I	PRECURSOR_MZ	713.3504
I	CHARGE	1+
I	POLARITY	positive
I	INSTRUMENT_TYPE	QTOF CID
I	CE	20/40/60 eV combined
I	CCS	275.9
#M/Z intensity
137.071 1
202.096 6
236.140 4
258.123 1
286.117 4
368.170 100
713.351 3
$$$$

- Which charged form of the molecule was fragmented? [2M+Na]+
- Which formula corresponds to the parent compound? C17H23N5O3
- What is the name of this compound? (2R,3S)-3-(3-cyclopropyl-1,2,4-oxadiazol-5-yl)-2-methyl-4-[1-(propan-2-yl)-1H-imidazole-4-carbonyl]morpholine
- Structural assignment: CC1OCCN(C(=O)c2cn(C(C)C)cn2)C1c1nc(C2CC2)no1
